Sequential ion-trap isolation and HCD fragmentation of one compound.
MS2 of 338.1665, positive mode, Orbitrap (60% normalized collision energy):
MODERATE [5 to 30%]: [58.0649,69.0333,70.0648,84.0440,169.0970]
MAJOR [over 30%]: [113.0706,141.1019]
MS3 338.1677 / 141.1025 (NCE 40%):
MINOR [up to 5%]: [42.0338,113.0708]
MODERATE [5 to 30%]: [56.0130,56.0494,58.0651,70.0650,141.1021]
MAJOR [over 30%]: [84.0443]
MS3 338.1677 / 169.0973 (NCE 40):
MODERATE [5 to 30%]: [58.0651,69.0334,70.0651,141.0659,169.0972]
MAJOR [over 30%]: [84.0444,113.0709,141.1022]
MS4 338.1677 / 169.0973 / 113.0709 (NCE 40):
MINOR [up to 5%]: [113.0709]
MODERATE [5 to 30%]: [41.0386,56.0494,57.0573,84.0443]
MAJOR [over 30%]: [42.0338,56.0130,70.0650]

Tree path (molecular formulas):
C17H22F2N3O2+, minus C10H9F2NO gives C7H13N2O+
C17H22F2N3O2+, minus C9H9F2N gives C8H13N2O2+, minus C3H4O gives C5H9N2O+
adduct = [M+H]+
formula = C17H21F2N3O2
smiles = CC1(C)NC(=O)N(CCCN2CCCc3cc(F)cc(F)c32)C1=O
